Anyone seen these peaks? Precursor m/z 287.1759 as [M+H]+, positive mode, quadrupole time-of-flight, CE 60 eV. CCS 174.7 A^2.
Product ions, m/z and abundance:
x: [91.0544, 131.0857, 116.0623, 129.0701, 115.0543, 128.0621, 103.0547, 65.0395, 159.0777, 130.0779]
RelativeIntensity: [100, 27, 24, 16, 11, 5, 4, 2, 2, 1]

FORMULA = C17H22N2O2
SMILES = CC1(CNC(=O)c2cccc3c2CCCC3)CCC(=O)N1
